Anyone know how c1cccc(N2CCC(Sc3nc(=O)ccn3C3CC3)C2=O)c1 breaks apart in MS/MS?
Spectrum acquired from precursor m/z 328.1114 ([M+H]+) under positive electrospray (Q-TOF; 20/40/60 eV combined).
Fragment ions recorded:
strong (>30%): 328.113
medium (5-30%): 192.049 106.066 160.077 137.072 132.082 169.044
weak (<5%): 104.051
